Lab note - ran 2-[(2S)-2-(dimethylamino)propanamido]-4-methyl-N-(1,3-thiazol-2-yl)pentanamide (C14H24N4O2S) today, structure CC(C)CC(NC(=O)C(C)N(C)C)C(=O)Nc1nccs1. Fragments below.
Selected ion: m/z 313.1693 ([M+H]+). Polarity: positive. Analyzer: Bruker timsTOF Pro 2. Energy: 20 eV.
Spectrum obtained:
> 30 %:
72.0809 [C4H10N+]; 185.1651 [C10H21N2O+]; 213.1600 [C11H21N2O2+]; 313.1697 [C14H25N4O2S+]
5–30 %:
101.0169 [C3H5N2S+]; 214.1012 [C9H16N3OS+]
≤ 5 %:
200.0861 [C8H14N3OS+]; 295.1580 [C14H23N4OS+]
